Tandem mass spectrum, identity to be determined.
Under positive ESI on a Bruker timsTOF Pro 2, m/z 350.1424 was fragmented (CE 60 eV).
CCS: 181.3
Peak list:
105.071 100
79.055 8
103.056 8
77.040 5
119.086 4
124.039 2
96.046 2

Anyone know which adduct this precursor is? [M+H]+. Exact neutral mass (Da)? 349.1348. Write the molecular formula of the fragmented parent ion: C18H24NO4S+. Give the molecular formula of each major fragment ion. 105.071 C8H9+; 103.056 C8H7+; 79.055 C6H7+. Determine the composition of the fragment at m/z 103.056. C8H7+. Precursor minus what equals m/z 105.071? C10H15NO4S. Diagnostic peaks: 77.040 = phenyl. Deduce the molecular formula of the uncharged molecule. C18H23NO4S. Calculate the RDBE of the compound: 8. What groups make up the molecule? amide, benzene ring, furan. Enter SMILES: Cc1ccccc1C(NC(=O)c1ccc(CS(C)(=O)=O)o1)C(C)C.
